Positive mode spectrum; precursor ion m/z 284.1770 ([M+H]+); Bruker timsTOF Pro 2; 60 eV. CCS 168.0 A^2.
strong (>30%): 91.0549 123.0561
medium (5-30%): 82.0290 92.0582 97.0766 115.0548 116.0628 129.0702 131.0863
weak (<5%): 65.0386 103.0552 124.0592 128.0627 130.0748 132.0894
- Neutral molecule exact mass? 283.1685
- Determine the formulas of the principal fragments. 131.0863 C10H11+; 129.0702 C10H9+; 123.0561 C6H7N2O+; 116.0628 C9H8+; 115.0548 C9H7+; 97.0766 C5H9N2+; 91.0549 C7H7+; 82.0290 C4H4NO+
- Write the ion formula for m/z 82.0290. C4H4NO+
- Indicative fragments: 91.0549 = benzyl/tropylium
- Suggest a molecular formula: C17H21N3O
- Note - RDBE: 9
- Write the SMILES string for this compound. Cc1c(C(=O)N(C)C2CCCc3ccccc32)cnn1C
